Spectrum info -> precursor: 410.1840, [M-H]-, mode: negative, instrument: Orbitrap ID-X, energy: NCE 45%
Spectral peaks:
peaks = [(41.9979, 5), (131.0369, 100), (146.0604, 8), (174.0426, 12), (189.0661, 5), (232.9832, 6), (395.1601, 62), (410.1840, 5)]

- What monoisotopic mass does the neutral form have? 411.1907
- Neutral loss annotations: CH3 (a methyl radical) to 395.1601
- Top-ranked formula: C21H25N5O4
- Degree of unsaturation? 12
- Deduced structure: COc1ccc2cc(C(=O)NC3CCN(c4cn(C)c(=O)n(C)c4=O)CC3)[nH]c2c1
